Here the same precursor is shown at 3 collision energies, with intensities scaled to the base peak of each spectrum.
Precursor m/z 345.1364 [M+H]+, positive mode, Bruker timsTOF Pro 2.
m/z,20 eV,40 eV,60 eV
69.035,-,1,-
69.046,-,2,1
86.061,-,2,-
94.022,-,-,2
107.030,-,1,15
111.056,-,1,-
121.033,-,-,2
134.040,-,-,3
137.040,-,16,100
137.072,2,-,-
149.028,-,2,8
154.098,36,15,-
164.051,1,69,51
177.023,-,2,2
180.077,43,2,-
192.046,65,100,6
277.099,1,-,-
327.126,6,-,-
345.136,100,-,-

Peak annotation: 192.046 C10H7FNO2+, 164.051 C9H7FNO+, 154.098 C7H12N3O+. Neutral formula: C17H17FN4O3. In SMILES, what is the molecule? COc1ccc(F)c2[nH]c(C(=O)NC3CC(O)C3n3cccn3)cc12.
